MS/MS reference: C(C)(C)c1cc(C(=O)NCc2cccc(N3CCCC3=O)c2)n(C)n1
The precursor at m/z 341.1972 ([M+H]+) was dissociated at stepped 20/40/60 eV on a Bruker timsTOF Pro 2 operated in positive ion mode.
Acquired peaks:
<pre>
91.0546 (64) "C7H7+"
105.0702 (20)
118.0657 (85) "C8H8N+"
119.0732 (49) "C8H9N+"
125.1076 (47) "C7H13N2+"
129.0701 (38) "C10H9+"
130.0660 (58) "C9H8N+"
131.0732 (55) "C9H9N+"
132.0809 (26) "C9H10N+"
146.0972 (178) "C10H12N+"
151.0871 (200) "C8H11N2O+"
174.0921 (1000) "C11H12NO+"
298.1922 (29) "C18H24N3O+"
324.1722 (28) "C19H22N3O2+"
341.1976 (674) "C19H25N4O2+"
</pre>
Ion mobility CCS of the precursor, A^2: 175.8
